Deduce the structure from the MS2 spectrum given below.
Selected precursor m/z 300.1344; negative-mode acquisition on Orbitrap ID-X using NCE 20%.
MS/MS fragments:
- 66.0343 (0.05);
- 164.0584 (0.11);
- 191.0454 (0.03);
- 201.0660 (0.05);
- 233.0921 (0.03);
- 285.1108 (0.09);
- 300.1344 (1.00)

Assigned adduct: [M-H]-. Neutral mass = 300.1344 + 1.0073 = 301.1417 Da.
We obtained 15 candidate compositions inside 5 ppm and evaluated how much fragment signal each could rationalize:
C10H20N7O2P +0.2 ppm, 60%
C9H16FN9O2 +1.9 ppm, 60%
C14H21F2N3S -2.5 ppm, 54%
C16H19N3O3 -3.2 ppm, 100%
C8H21ClFN7O2 -4.2 ppm, 86%
Fragment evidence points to C16H19N3O3; deviation -3.2 ppm, 9 rings plus double bonds.
Reading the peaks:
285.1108 C15H15N3O3-, loss of a methyl radical (CH3)
201.0660 C11H9N2O2-, loss of C5H9NO
191.0454 C9H7N2O3-, loss of C7H11N
164.0584 C8H8N2O2-, loss of C8H10NO
66.0343 C4H4N-, loss of C12H14N2O3
Substructures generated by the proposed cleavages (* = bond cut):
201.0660 *CCC(=O)Nc1cc(NC(C)=O)ccc1*
66.0343 *n1cccc1
The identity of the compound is COc1ccc(NC(C)=O)cc1NC(=O)CCn1cccc1, formula C16H19N3O3.
